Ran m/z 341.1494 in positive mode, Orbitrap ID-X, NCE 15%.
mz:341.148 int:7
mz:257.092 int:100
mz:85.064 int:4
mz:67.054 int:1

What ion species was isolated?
[M+H]+
Q: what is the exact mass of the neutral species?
340.1423
Identify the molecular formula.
C19H20N2O4
Fragment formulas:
257.092 C14H13N2O3+, 85.064 C5H9O+
Q: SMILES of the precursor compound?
C1CC(Oc2cc(C(=O)Nc3ccc(C(C)=O)cc3)ccn2)CCO1
